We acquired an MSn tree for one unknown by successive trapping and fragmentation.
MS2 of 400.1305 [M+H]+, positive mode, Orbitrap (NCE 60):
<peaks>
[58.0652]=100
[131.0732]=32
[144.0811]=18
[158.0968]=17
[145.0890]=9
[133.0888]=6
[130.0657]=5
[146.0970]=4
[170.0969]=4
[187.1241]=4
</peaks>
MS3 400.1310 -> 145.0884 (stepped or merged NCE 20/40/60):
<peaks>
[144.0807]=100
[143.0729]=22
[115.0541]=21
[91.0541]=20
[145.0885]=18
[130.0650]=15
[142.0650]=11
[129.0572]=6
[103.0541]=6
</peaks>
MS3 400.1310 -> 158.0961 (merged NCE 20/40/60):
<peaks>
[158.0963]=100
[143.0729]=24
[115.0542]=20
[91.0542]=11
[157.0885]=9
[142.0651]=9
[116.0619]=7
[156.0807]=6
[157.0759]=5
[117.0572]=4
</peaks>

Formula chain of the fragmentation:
C18H21F3N3O2S+ -(C8H10F3N2O2S)-> C10H11N+
C18H21F3N3O2S+ -(C7H9F3N2O2S)-> C11H12N+
{"formula": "C18H20F3N3O2S", "smiles": "Cc1ccc2c(c1)C1CN(C)CCC1N2S(=O)(=O)c1c[nH]c(C(F)(F)F)c1"}
